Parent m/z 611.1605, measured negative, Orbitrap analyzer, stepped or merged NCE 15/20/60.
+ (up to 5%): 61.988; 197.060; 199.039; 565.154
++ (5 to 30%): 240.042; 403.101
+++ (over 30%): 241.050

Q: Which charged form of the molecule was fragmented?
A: [M+HCOO]-
Q: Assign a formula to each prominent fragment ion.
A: 565.154 C26H29O14-, 403.101 C20H19O9-, 241.050 C14H9O4-, 240.042 C14H8O4-, 199.039 C12H7O3-
Q: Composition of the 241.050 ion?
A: C14H9O4-
Q: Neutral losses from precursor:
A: CH2O2 (formic acid from the adduct) to 565.154
Q: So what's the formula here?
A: C26H30O14
Q: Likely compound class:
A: Phenylpropanoids and polyketides > 2-arylbenzofuran flavonoids
Q: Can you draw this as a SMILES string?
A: OCC1OC(Oc2cc(O)cc(-c3cc4ccc(OC5OC(CO)C(O)C(O)C5O)cc4o3)c2)C(O)C(O)C1O
Q: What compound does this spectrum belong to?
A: Mulberroside F
Q: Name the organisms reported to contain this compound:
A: Morus alba
